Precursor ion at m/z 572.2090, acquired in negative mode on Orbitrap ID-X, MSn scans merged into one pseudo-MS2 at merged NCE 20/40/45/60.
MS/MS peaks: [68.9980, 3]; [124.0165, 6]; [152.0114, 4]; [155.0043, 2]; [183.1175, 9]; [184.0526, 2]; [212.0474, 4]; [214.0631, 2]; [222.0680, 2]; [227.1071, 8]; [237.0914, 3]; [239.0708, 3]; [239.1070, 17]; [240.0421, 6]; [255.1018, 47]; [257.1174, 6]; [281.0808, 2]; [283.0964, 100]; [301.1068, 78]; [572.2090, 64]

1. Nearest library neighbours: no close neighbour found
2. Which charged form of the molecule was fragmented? [M-H]-
3. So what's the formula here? C33H35NO6S
4. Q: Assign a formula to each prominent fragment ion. 283.0964 C17H15O4-, 255.1018 C16H15O3-, 239.1070 C16H15O2-, 227.1071 C15H15O2-, 124.0165 C6H4O3-
5. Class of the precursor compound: Anilides
6. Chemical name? TW-37
7. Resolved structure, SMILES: CC(C)c1ccccc1Cc1cc(C(=O)Nc2ccc(S(=O)(=O)c3ccccc3C(C)(C)C)cc2)c(O)c(O)c1O
